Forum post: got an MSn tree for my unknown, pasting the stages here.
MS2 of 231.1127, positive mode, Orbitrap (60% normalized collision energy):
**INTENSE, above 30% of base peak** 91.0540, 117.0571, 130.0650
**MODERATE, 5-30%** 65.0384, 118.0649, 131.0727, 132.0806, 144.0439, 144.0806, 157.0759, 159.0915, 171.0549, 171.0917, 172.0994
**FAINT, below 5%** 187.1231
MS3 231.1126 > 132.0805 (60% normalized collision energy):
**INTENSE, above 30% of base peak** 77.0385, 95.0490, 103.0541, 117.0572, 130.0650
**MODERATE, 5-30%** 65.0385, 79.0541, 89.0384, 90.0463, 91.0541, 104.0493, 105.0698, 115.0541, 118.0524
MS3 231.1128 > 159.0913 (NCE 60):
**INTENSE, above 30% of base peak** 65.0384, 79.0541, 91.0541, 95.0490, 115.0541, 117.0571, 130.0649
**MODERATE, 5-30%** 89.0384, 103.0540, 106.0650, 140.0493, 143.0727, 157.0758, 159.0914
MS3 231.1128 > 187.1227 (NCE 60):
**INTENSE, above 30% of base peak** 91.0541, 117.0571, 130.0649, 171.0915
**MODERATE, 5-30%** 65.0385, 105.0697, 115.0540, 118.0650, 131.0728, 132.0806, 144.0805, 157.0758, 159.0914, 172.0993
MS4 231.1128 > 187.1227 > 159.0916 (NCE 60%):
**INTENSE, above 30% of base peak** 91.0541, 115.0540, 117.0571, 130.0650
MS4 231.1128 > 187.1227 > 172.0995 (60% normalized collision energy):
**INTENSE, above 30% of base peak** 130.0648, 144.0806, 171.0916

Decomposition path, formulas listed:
C13H15N2O2+ -(C3H4O2)-> C10H11N2+
C13H15N2O2+ -(CO2)-> C12H15N2+ -(C2H4)-> C10H11N2+
C13H15N2O2+ -(CO2)-> C12H15N2+ -(CH3)-> C11H12N2+
Adduct	[M+H]+
Formula	C13H14N2O2
Name	5-ethyl-1-(2-methylphenyl)-1H-pyrazole-4-carboxylic acid
Smiles	CCc1c(C(=O)O)cnn1-c1ccccc1C
